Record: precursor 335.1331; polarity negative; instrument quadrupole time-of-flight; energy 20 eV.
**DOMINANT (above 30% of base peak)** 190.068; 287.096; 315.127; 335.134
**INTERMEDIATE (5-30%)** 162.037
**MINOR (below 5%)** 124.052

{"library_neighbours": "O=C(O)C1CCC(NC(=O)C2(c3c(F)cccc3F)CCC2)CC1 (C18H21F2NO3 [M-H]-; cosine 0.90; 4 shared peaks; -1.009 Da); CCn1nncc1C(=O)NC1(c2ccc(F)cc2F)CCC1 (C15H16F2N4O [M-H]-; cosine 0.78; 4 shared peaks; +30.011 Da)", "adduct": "[M-H]-", "formula": "C16H18F2N4O2", "rdbe": "9", "groups": "amide, benzene ring, aryl fluoride", "smiles": "O=C(NCCCc1nc(=O)[nH][nH]1)C1(c2ccc(F)cc2F)CCC1"}
